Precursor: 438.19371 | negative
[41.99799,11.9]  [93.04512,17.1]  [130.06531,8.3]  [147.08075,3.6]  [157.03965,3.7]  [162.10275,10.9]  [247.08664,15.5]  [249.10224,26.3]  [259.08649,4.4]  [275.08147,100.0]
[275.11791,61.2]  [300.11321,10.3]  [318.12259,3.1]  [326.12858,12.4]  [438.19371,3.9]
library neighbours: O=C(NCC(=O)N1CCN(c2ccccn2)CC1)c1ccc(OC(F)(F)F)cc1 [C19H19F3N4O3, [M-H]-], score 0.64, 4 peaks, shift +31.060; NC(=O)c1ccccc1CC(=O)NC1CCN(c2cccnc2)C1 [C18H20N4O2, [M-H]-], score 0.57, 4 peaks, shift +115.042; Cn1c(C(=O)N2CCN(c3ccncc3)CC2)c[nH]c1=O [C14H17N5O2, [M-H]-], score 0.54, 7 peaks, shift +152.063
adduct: [M-H]-
neutral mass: 439.2008
candidate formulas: C26H25N5O2 (+0.4 ppm), C18H35ClFN5S2 (+0.8 ppm), C18H35ClN3O5P (+1.6 ppm), C17H32Cl2FN7O (-4.5 ppm); 64 CHNOPSFCl formulas within 5 ppm
formula: C26H25N5O2
fragments: 275.08147 C17H11N2O2-; 249.10224 C16H13N2O-; 93.04512 C5H5N2-
diagnostic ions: 41.99799 = cyanate
smiles: Cc1cccc(C(=O)Nc2c(C(=O)N3CCN(c4ccccn4)CC3)[nH]c3ccccc23)c1
instrument: Orbitrap ID-X
collision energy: NCE 45%
